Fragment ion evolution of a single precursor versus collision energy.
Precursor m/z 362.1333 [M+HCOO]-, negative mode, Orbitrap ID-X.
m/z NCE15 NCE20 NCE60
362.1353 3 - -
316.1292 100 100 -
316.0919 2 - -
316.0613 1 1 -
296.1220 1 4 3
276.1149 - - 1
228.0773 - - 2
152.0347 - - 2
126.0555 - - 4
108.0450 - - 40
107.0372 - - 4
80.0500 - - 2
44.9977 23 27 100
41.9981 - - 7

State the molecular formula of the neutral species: C14H18F3N3O2. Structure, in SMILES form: Cn1cc(C(=O)NC2CCN(CC(F)(F)F)CC2)ccc1=O.
